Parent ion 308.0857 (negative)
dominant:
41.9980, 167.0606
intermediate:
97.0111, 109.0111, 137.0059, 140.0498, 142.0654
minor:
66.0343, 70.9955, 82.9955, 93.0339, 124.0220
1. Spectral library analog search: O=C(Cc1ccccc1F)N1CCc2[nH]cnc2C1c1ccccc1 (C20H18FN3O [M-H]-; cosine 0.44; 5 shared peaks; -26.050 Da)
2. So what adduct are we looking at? [M-H]-
3. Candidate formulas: C17H15N3OS (-2.0 ppm), C12H15F4N3S (+2.2 ppm), C10H12FN9S (+3.0 ppm); 23 CHNOPSFCl formulas within 5 ppm
4. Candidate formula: C17H15N3OS
5. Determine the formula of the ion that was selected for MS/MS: C17H14N3OS-
6. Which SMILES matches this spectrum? Cc1ccsc1C=NNC(=O)c1ccc(-n2cccc2)cc1
7. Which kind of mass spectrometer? Orbitrap ID-X
8. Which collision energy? NCE 60%
